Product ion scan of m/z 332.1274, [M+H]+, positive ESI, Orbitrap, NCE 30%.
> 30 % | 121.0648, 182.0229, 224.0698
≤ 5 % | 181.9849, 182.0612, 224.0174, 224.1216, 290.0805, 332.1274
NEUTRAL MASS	331.1200
CANDIDATE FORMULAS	C16H18ClN5O (+0.4 ppm), C11H23F2N3O2S2 (+0.4 ppm), C16H17F4NO2 (+1.8 ppm); 30 CHNOPSFCl formulas within 5 ppm
FORMULA	C16H18ClN5O
DIAGNOSTIC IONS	121.0648 = methoxybenzyl
SMILES	COc1ccc(CNc2nc(Cl)nc3c2ncn3C(C)C)cc1
